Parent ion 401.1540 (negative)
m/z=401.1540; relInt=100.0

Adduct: [M-H]-. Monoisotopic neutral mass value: 402.1613. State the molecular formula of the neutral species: C21H26N2O4S. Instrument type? Orbitrap ID-X. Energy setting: NCE 20.
